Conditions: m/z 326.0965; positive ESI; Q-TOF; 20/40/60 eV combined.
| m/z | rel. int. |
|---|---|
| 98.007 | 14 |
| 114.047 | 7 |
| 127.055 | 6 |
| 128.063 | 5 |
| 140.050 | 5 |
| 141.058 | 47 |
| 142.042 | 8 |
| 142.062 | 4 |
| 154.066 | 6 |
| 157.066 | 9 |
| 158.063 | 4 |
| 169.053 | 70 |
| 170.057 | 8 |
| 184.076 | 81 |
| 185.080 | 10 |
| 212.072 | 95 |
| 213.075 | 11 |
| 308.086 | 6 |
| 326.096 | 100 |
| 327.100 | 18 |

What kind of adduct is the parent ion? [M+H]+. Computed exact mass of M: 325.0885. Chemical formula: C17H15N3O2S. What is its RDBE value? 12. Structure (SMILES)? c1(-c2cncc(C(=O)NCc3cscn3)c2)ccc(OC)cc1.
